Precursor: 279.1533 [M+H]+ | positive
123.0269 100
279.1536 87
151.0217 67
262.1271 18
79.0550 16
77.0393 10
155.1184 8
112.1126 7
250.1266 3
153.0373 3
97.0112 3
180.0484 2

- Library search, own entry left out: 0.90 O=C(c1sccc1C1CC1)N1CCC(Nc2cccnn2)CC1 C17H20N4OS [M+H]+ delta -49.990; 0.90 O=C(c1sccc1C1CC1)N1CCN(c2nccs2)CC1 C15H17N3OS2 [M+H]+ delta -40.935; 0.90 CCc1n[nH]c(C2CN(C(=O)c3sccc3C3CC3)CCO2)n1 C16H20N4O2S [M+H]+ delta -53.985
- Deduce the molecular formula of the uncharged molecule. C15H22N2OS
- Ion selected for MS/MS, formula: C15H23N2OS+
- Which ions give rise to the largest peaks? 262.1271 C15H20NOS+, 250.1266 C14H20NOS+, 155.1184 C8H15N2O+, 153.0373 C8H9OS+, 151.0217 C8H7OS+, 123.0269 C7H7S+, 112.1126 C7H14N+, 79.0550 C6H7+
- What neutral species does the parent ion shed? H3N (ammonia) to 262.1271
- Top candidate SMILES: CC(N)C1CCCN(C(=O)c2sccc2C2CC2)C1
- MS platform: Bruker timsTOF Pro 2
- Which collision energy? stepped 20/40/60 eV
- Collision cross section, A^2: 164.9
